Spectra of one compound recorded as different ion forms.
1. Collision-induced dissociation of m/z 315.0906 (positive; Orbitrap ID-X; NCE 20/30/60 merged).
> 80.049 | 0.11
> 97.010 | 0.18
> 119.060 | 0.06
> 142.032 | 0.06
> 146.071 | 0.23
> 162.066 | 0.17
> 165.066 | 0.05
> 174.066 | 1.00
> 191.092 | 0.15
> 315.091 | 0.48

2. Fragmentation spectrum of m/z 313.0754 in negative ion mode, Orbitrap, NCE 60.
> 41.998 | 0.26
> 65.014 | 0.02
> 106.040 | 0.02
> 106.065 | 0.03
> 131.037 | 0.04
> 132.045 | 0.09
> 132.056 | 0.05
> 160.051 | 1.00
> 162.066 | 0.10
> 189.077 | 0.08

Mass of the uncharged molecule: 314.0833 from 315.0906 as [M+H]+, 314.0827 from 313.0754 as [M-H]-.
Elemental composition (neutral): C15H14N4O2S. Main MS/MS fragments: from the [M+H]+ precursor, 191.092 C9H11N4O+; 174.066 C9H8N3O+; 162.066 C8H8N3O+; 146.071 C8H8N3+; 97.010 C5H5S+. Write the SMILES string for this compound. O=C(Cc1cccs1)N1CCc2nc3cc[nH]n3c(=O)c2C1. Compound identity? 7-[2-(2-thienyl)acetyl]-5,6,7,8-tetrahydropyrazolo[1,5-a]pyrido[4,3-d]pyrimidin-9(1H)-one.
